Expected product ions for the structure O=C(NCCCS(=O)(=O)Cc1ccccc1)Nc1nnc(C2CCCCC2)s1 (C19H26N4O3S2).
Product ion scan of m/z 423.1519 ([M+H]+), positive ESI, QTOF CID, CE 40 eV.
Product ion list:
(184.091 100) (C8H14N3S+);(91.055 76) (C7H7+);(210.071 67) (C9H12N3OS+);(214.090 34) (C10H16NO2S+);(186.088 6);(142.069 5);(212.066 4);(167.064 3) (C8H11N2S+)
CCS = 202.6
